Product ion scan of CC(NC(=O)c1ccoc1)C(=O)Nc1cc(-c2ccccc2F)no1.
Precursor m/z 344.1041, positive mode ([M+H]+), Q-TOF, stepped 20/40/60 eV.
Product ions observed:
strong (>30%): 179.0622 95.0129
medium (5-30%): 134.0407 138.0553 124.0562 162.0357 136.0560 166.0508 109.0453 137.0532 107.0294
Ion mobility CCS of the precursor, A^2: 181.1
